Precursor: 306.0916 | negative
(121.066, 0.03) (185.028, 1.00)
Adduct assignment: [M-H]-
State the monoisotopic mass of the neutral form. 307.0991
Suggest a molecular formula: C14H17N3O3S
Major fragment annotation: 185.028 C8H9O3S-
Substructures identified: sulfone; methoxy; benzene ring
Predicted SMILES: COCc1ccc(S(=O)(=O)Cc2nc(C3CC3)n[nH]2)cc1
Instrument: Bruker timsTOF Pro 2
CE: 20 eV
Collision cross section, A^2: 176.2
